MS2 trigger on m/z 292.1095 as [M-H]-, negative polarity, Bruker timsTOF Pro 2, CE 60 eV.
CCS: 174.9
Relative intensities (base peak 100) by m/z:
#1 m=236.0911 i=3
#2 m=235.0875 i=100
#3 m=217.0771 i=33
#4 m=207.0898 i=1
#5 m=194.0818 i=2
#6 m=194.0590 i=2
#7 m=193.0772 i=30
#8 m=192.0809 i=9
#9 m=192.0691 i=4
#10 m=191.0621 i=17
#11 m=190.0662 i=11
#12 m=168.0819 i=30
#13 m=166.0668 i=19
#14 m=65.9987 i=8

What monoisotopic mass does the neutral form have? 293.1164
Annotate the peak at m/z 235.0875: C15H11N2O-
m/z 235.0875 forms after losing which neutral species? C2H3NO
What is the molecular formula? C17H15N3O2
Degree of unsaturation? 12
In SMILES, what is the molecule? CNC(=O)Cc1nc2ccc(-c3ccccc3)cc2c(=O)[nH]1
Identified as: N-methyl-2-(4-oxo-6-phenyl-3,4-dihydroquinazolin-2-yl)acetamide
